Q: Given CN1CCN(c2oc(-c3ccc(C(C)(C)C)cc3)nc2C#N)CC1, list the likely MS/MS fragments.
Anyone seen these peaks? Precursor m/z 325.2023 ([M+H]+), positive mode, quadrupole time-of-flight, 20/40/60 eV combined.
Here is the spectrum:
       m/e        int
   325.203        100
   225.103         13
   197.108         32
   182.085         14
   167.061         10
   166.098          2
   161.098          2
   145.102          4
   130.078          5
   129.070          4
   128.063          2
   115.055          5
   105.070          2
    99.092         10
    98.084          2
Ion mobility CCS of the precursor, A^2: 195.2
